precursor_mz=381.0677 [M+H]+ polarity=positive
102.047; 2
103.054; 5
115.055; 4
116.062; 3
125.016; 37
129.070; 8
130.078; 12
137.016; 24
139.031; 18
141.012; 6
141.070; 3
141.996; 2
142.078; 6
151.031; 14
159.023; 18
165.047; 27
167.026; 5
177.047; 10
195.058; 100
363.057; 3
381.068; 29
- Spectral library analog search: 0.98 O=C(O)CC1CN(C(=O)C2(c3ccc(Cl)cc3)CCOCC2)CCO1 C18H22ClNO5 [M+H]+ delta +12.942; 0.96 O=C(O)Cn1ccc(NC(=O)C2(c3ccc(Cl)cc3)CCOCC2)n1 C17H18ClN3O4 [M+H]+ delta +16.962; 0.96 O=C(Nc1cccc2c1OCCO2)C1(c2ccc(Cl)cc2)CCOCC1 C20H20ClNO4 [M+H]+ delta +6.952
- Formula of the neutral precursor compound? C17H17ClN2O4S
- Can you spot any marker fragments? 125.016 = chlorobenzyl
- Best-matching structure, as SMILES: O=C(O)c1csc(CNC(=O)C2(c3ccc(Cl)cc3)CCOCC2)n1
- Instrument: Bruker timsTOF Pro 2
- Which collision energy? stepped 20/40/60 eV
- Collision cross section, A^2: 184.3
